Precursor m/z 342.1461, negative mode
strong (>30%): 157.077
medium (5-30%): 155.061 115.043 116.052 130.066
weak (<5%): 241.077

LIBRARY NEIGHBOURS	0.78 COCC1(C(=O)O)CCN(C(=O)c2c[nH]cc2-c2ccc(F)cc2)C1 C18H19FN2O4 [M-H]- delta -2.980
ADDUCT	[M-H]-
CANDIDATE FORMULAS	C18H21N3O4 (+0.5 ppm), C11H21N9O2S (-1.5 ppm), C14H25F3NO3P (+2.8 ppm); 51 CHNOPSFCl formulas within 10 ppm
FORMULA	C18H21N3O4
SMILES	Cc1cc(C(=O)NC2(CC(=O)O)CCCOC2)ccc1-n1cccn1
INSTRUMENT	Bruker timsTOF Pro 2
COLLISION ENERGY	60 eV
CCS	189.6
